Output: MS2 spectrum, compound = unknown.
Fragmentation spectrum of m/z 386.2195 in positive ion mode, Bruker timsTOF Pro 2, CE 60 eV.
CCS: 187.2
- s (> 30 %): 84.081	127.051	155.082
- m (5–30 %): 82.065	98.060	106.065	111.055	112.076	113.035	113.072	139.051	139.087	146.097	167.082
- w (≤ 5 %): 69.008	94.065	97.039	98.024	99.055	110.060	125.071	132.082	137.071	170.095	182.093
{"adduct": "[M+H]+", "neutral_mass": "385.2114", "diagnostic_ions": "84.081 = tetrahydropyridinium (piperidine type)", "formula": "C20H27N5O3", "rdbe": "10", "smiles": "CC(C)c1noc(CCNC(=O)N(C)C2CCCN(c3ccccc3)C2=O)n1"}
